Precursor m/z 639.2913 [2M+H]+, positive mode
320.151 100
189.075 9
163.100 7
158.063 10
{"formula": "C18H17N5O", "fragments": "320.151 C18H18N5O+; 163.100 C8H11N4+", "groups": "amide, benzene ring, pyridine, indole", "smiles": "Cc1ccc2cc(C(=O)NCCc3nnc4ccccn34)[nH]c2c1", "name": "6-methyl-N-(2-{[1,2,4]triazolo[4,3-a]pyridin-3-yl}ethyl)-1H-indole-2-carboxamide", "instrument": "Bruker timsTOF Pro 2", "collision_energy": "40 eV", "ccs": "231.2"}
